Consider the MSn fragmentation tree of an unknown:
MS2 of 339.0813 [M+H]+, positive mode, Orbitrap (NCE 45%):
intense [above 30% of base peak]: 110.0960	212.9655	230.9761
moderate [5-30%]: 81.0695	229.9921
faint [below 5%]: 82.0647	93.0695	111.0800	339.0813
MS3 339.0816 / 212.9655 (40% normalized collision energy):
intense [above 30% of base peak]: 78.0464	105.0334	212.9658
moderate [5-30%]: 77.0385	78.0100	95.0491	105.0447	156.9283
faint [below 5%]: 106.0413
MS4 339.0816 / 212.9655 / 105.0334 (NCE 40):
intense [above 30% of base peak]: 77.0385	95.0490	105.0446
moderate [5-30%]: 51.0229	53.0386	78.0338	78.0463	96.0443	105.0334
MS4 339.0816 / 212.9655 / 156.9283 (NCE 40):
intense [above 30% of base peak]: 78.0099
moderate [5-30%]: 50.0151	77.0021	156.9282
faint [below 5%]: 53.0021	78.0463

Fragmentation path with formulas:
C14H20BrN4O+, minus C7H14N2 gives C7H6BrN2O+, minus BrHN2 gives C7H5O+
C14H20BrN4O+, minus C7H14N2 gives C7H6BrN2O+, minus C2H4N2 gives C5H2BrO+
What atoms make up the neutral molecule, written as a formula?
C14H19BrN4O
2D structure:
O=C(NC12CCCC1NCC2)c1nn2c(c1Br)CCC2
What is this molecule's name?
3-bromo-N-{octahydrocyclopenta[b]pyrrol-3a-yl}-4H,5H,6H-pyrrolo[1,2-b]pyrazole-2-carboxamide
